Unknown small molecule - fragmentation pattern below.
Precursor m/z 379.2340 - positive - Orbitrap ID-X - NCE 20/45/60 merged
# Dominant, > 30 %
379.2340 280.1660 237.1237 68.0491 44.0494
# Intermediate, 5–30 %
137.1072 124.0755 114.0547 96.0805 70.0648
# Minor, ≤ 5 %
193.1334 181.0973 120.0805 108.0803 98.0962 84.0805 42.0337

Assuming [M+H]+, what neutral mass results? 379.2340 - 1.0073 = 378.2267 Da.
Candidates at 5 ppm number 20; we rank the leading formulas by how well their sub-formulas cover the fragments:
C19H30N4O4 0.0 ppm, 100%
C12H30N10O2S -1.8 ppm, 100%
C14H31ClN8O2 +2.3 ppm, 98%
C17H32F2N4OS +0.6 ppm, 91%
Tie-break: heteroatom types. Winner C19H30N4O4 (0.0 ppm, RDBE 7); runner-up C12H30N10O2S needs more element kinds.
Fragments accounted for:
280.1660 C14H22N3O3+, loss of C5H9NO
237.1237 C12H17N2O3+, loss of C7H14N2O
137.1072 C8H13N2+, loss of C11H18N2O4
114.0547 C5H8NO2+, loss of C14H23N3O2
96.0805 C6H10N+, loss of C13H21N3O4
68.0491 C4H6N+, loss of C15H25N3O4
44.0494 C2H6N+, loss of C17H25N3O4
The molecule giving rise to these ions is CCC(=O)N1CC2OC(=O)N(C3CCN(CC(=O)N(C)C4CC4)CC3)C2C1 (C19H30N4O4).
